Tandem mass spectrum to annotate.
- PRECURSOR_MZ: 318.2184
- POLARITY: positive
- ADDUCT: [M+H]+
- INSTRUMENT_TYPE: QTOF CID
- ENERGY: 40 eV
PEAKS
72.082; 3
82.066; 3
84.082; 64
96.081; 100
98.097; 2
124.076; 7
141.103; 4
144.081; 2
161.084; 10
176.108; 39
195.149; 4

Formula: C18H27N3O2
Smiles: COc1ccccc1NC1CCN(CC(=O)N(C)C2CC2)CC1
Name: N-cyclopropyl-2-{4-[(2-methoxyphenyl)amino]piperidin-1-yl}-N-methylacetamide
